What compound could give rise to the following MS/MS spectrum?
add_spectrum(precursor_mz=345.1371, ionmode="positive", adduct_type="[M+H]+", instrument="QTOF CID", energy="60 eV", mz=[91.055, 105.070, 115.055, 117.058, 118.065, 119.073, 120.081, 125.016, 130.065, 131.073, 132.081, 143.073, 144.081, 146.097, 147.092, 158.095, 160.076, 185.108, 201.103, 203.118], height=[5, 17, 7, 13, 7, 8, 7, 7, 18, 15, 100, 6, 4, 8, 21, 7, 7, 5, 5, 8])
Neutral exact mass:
344.1292
Precursor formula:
C19H22ClN2O2+
Annotated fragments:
147.092 C9H11N2+, 132.081 C9H10N+, 130.065 C9H8N+
What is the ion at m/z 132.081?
C9H10N+
Loss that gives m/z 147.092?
C10H11ClO2
Do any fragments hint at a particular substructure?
125.016 = chlorobenzyl
Determine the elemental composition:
C19H21ClN2O2
How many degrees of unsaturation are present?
10
Groups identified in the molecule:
amide, secondary amine, benzene ring, aryl chloride
Output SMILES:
Cc1cc(OC(C)C(=O)Nc2cccc3c2CNCC3)ccc1Cl
Identified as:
2-(4-chloro-3-methylphenoxy)-N-(1,2,3,4-tetrahydroisoquinolin-8-yl)propanamide
